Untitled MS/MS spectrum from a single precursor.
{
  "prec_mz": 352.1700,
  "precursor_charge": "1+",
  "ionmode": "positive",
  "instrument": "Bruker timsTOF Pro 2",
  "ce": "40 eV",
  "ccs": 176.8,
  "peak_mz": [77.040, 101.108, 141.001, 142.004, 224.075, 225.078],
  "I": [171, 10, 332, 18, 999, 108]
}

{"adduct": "[M+H]+", "formula": "C17H25N3O3S", "smiles": "CN1CCN(C(=O)C2CCCCN2S(=O)(=O)c2ccccc2)CC1"}
